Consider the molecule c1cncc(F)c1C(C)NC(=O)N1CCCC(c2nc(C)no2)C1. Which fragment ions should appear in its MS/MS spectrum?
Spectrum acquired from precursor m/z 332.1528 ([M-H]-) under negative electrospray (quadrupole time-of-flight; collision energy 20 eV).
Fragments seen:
mass = [120.0449, 137.0723, 145.0423, 162.0676, 166.0984, 182.0735, 312.1472, 332.1533]
RelativeIntensity = [5, 100, 6, 48, 5, 13, 13, 16]
Ion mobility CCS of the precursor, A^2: 182.5
